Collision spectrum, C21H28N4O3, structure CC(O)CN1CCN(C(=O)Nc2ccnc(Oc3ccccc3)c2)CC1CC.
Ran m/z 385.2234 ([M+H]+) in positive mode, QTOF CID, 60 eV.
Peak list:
213.066: 100 = C12H9N2O2+,
137.035: 27 = C6H5N2O2+,
119.024: 27 = C6H3N2O+,
102.092: 18 = C5H12NO+,
77.039: 14 = C6H5+,
185.072: 8 = C11H9N2O+,
173.166: 8 = C9H21N2O+,
84.081: 7 = C5H10N+
Collision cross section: 202.1
